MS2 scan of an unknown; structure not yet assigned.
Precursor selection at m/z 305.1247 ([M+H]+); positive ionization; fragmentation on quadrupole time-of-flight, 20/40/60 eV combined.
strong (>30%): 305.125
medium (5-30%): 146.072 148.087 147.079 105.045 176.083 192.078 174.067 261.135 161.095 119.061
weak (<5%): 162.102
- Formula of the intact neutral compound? C14H16N4O4
- Top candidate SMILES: Cc1cc(C(=O)N2CCOCC2C(=O)O)c2cnn(C)c2n1
